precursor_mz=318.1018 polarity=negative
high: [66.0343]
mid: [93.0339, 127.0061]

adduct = [M-H]-
formula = C16H18ClN3O2
fragments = 66.0343 C4H4N-
rdbe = 9
smiles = c1cccn1C1(CC(=O)Nc2ccc(Cl)cn2)CCOCC1
instrument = Orbitrap ID-X
collision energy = NCE 60
